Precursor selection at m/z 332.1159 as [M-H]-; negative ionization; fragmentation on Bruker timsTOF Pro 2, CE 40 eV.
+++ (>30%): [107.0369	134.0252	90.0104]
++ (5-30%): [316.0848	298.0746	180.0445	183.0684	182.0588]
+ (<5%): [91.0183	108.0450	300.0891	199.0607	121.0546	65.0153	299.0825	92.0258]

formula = C18H15N5O2
smiles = c1(-n2ncc(C#N)c2N)cccc(C(=O)Nc2ccccc2OC)c1
name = 3-(5-amino-4-cyano-1H-pyrazol-1-yl)-N-(2-methoxyphenyl)benzamide
